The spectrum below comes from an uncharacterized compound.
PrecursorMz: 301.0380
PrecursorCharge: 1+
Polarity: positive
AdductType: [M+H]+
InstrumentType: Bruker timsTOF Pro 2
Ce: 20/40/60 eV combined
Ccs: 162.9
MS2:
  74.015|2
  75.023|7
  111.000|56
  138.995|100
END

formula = C15H9ClN2O3
smiles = c1cccc(C(=O)O)c1-c1nnc(-c2cccc(Cl)c2)o1
